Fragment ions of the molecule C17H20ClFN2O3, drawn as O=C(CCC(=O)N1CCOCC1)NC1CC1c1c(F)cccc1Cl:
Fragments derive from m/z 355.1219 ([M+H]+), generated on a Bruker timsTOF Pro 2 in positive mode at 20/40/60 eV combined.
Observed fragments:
(70.030,3) <C3H4NO+>;(88.076,6) <C4H10NO+>;(114.056,12) <C5H8NO2+>;(133.045,13) <C9H6F+>;(134.053,24) <C9H7F+>;(142.087,21) <C7H12NO2+>;(143.006,3) <C7H5ClF+>;(169.022,15) <C9H7ClF+>;(170.082,100) <C8H12NO3+>;(186.049,3) <C9H10ClFN+>;(268.054,24) <C13H12ClFNO2+>
